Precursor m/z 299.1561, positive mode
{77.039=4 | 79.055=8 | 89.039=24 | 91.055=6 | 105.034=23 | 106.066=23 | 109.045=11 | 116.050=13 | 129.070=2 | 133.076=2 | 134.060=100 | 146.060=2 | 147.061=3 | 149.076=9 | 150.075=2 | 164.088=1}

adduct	[M+H]+
formula	C18H19FN2O
precursor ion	C18H20FN2O+
fragments	134.060 C8H8NO+, 105.034 C7H5O+, 89.039 C7H5+
smiles	C(=O)(c1ccc(CN)cc1)N1CCc2cccc(F)c2C1C
instrument	Bruker timsTOF Pro 2
collision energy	40 eV
ccs	170.9
